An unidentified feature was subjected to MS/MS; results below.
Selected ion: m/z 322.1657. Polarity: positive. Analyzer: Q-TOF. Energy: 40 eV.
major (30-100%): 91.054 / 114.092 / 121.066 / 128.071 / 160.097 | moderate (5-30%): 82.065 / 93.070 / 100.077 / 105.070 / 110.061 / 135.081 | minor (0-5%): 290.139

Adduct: [M+H]+
Formula: C17H23NO5
Smiles: COCC1(C(=O)O)CCCN1C(=O)CCc1ccccc1OC
